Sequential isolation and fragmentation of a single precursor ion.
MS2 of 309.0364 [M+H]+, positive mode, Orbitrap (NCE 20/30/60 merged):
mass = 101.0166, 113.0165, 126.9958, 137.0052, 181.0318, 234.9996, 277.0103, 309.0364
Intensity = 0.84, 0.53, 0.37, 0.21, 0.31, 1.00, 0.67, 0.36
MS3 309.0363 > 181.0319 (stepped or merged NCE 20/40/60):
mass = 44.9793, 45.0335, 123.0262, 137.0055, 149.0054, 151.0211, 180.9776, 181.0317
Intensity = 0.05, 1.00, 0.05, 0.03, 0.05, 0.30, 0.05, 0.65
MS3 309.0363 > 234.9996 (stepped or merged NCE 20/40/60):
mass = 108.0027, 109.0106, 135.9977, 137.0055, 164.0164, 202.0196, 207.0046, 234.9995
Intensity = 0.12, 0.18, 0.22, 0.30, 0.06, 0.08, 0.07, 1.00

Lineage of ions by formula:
C13H13N2O3S2+ -(C4H4N2OS)-> C9H9O2S+
{"formula": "C13H12N2O3S2", "smiles": "COC(=O)c1ccccc1SCC(=O)Nc1nccs1", "name": "methyl 2-{[2-oxo-2-(1,3-thiazol-2-ylamino)ethyl]sulfanyl}benzoate"}
